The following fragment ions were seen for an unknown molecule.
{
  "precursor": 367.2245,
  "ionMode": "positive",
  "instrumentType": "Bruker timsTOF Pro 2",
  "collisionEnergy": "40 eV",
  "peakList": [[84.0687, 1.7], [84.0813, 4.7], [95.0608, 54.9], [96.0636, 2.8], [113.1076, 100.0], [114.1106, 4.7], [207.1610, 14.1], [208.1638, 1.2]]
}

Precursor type [M+H]+; M(neutral) = 367.2245 - 1.0073 = 366.2172 Da.
Of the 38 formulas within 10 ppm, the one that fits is C20H26N6O (+1.1 ppm, RDBE 11).
How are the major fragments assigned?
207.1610 C11H19N4+, loss of C9H8N2O
113.1076 C6H13N2+, loss of C14H14N4O
95.0608 C5H7N2+, loss of C15H20N4O
84.0813 C5H10N+, loss of C15H17N5O
Fragmentation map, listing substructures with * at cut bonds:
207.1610 *C(C)N1CCN(Cc2c[nH]nc2C)CC1
113.1076 *C(C)N1CCN(*)CC1
95.0608 *Cc1c[nH]nc1C
Conclusion: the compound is Cc1ccc(-c2noc(C(C)N3CCN(Cc4c[nH]nc4C)CC3)n2)cc1, formula C20H26N6O.
